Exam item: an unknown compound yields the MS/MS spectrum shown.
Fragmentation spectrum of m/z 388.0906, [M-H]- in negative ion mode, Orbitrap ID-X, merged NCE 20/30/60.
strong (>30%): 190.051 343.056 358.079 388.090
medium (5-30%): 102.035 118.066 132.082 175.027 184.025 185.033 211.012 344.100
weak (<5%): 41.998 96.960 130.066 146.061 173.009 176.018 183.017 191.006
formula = C19H14F3N3O3
smiles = CN1C(=O)N(c2ccc(C#N)c(C(F)(F)F)c2)C(=O)C1(CO)c1ccccc1
